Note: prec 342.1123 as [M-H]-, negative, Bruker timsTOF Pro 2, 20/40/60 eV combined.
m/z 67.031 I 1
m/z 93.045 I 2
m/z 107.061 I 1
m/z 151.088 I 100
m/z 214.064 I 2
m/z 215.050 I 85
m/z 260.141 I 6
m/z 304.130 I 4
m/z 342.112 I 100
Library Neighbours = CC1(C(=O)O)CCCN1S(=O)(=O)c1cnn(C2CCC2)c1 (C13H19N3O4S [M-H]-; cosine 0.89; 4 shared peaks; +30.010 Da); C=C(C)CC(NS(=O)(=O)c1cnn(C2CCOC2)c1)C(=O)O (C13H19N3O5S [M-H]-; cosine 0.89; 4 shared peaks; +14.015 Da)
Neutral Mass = 343.1202
Formula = C14H21N3O5S
Fragments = 215.050 C8H11N2O3S-, 151.088 C8H11N2O-
Groups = carboxylic acid; sulfonamide; pyrrolidine; pyrazole
Smiles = CC1CCC(C(=O)O)N1S(=O)(=O)c1cnn(C2CCOCC2)c1
